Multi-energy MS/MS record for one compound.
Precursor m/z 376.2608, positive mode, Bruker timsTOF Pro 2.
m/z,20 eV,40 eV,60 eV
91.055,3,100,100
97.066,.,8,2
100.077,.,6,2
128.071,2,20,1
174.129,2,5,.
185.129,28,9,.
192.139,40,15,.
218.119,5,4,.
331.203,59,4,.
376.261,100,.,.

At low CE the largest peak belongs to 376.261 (C21H34N3O3+); by high CE, 91.055 (C7H7+) is largest.
{"adduct": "[M+H]+", "formula": "C21H33N3O3", "smiles": "CN(C)C1(CNC(=O)N2CCC(COCc3ccccc3)C2)CCOCC1"}
